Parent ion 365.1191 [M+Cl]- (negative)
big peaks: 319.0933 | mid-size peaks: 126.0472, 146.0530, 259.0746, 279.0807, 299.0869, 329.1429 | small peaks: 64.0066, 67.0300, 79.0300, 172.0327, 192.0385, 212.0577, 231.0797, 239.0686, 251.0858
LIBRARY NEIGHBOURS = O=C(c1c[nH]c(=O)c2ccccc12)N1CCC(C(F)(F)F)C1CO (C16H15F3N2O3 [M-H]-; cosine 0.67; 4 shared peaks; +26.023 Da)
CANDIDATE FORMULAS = C14H20F2N4O3 (-2.0 ppm), C14H23ClF4N2 (+3.4 ppm), C15H24FN2O3P (-3.5 ppm), C12H20ClFN8 (+4.1 ppm); 23 CHNOPSFCl formulas within 5 ppm
FORMULA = C14H20F2N4O3
FRAGMENTS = 329.1429 C14H19F2N4O3-, 172.0327 C6H4F2N3O-, 146.0530 C5H6F2N3-, 126.0472 C5H5FN3-, 64.0066 C3N2-
RDBE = 6
SMILES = Cn1ncc(NC(=O)N2CCOC(C3CCCO3)C2)c1C(F)F
INSTRUMENT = Orbitrap ID-X, MSn scans merged into one pseudo-MS2
COLLISION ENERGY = NCE 15/20/40/60 merged
